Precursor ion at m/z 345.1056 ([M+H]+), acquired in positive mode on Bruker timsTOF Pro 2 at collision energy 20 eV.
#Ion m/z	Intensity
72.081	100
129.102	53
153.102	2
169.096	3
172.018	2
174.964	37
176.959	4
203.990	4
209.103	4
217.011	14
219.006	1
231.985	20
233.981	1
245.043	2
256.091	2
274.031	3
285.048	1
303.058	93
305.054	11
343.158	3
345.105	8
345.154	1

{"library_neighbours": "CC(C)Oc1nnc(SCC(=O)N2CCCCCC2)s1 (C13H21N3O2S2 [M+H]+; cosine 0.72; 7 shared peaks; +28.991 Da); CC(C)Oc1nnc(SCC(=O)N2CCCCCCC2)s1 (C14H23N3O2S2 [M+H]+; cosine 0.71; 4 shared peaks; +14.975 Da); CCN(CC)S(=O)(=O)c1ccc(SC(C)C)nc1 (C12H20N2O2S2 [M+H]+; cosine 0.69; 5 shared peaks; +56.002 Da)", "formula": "C13H20N4O3S2", "fragments": "303.058 C10H15N4O3S2+; 231.985 C6H6N3O3S2+; 174.964 C4H3N2O2S2+; 129.102 C6H13N2O+; 72.081 C4H10N+", "groups": "amide, thioether, pyrrolidine", "smiles": "CC(C)Oc1nnc(SCC(=O)NCC(=O)N2CCCC2)s1"}
